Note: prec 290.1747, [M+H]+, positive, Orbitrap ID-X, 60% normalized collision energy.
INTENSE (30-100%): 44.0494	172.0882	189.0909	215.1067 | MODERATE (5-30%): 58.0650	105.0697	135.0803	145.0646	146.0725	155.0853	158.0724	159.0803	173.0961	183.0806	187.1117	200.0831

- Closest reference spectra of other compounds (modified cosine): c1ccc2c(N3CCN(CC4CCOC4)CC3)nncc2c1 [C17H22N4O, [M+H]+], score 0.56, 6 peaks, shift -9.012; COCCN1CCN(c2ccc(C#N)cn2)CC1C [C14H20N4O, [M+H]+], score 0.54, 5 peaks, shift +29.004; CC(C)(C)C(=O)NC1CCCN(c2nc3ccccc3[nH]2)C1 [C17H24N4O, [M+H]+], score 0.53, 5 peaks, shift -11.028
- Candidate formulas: C7H21F2N7O3 (+0.1 ppm), C17H23NO3 (-1.3 ppm), C12H24ClN5O (+1.7 ppm), C10H23N7OS (-3.7 ppm), C10H20FN7O2 (+4.1 ppm); 8 CHNOPSFCl formulas within 5 ppm
- Which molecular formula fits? C17H23NO3
- Which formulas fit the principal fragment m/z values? 215.1067 C14H15O2+, 189.0909 C12H13O2+, 44.0494 C2H6N+
- Equivalents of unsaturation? 7
- NP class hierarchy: Alkaloids > Tyrosine alkaloids
- Assigned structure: COc1ccc2c3c1OC1CC(O)CCC31CCN(C)C2
- Best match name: Lycoramine
- Organism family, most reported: Amaryllidaceae
